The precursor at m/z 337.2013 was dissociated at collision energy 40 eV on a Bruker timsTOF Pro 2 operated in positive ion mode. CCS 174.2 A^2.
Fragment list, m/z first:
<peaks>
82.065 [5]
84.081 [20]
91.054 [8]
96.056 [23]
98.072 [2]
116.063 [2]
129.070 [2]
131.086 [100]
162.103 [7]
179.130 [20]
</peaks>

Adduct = [M+H]+
Neutral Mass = 336.1950
Precursor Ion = C20H25N4O+
Fragments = 179.130 C9H15N4+; 131.086 C10H11+; 96.056 C4H6N3+; 91.054 C7H7+; 84.081 C5H10N+
Diagnostic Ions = 91.054 = benzyl/tropylium, 84.081 = tetrahydropyridinium (piperidine type)
Formula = C20H24N4O
Rdbe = 11
Groups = amide, benzene ring, piperidine
Smiles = O=C(C1CCCc2ccccc21)N1CCC(Nc2cccnn2)CC1
Name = N-[1-(1,2,3,4-tetrahydronaphthalene-1-carbonyl)piperidin-4-yl]pyridazin-3-amine
